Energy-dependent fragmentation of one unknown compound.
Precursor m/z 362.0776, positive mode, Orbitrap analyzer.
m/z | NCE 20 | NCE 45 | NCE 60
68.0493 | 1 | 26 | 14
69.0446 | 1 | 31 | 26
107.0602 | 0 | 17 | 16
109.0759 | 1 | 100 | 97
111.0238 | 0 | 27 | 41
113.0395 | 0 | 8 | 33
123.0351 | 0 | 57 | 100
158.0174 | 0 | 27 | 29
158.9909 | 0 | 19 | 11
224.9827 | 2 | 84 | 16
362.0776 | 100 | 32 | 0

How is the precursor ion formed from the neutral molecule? [M+H]+
Formula: C14H14F3N3O3S
Propose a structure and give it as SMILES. O=S(=O)(c1ccccc1OC(F)(F)F)N1CC(Cn2ccnc2)C1
